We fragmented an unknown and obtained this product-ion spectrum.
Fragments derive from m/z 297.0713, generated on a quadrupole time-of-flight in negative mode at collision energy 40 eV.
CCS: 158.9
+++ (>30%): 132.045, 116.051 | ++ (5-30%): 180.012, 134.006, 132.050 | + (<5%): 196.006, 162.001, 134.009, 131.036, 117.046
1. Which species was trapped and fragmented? [M-H]-
2. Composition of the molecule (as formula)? C13H15FN2O3S
3. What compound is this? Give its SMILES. Cc1ccc(C#N)cc1S(=O)(=O)N1CC(F)CC1CO
